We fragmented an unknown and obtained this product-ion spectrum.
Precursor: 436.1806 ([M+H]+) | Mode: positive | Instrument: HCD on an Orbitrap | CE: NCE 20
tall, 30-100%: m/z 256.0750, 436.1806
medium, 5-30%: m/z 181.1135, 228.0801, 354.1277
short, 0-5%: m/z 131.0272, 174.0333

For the [M+H]+ case the neutral comes to 436.1806 - 1.0073 = 435.1733 Da.
formula_candidates=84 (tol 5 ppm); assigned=C20H26FN5O3S; error=-1.6 ppm; rdbe=10
Annotated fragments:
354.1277 C16H21FN3O3S+, loss of C4H6N2
256.0750 C10H14N3O3S+, loss of C10H13FN2
228.0801 C9H14N3O2S+, loss of C11H13FN2O
181.1135 C10H14FN2+, loss of C10H13N3O3S
Substructures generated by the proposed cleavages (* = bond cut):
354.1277 *S(=O)(=O)N1CCC(C(=O)N2CCN(c3ccc(F)cc3)CC2)CC1
256.0750 *C(=O)C1CCN(S(=O)(=O)c2cn(C)cn2)CC1
228.0801 *C1CCN(S(=O)(=O)c2cn(C)cn2)CC1
181.1135 *N1CCN(c2ccc(F)cc2)CC1
Confirmed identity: 1-(4-FLUOROPHENYL)-4-{1-[(1-METHYL-1H-IMIDAZOL-4-YL)SULFONYL]PIPERIDINE-4-CARBONYL}PIPERAZINE, C20H26FN5O3S, O=C(C1CCN(S(=O)(=O)c2cn(C)cn2)CC1)N1CCN(c2ccc(F)cc2)CC1
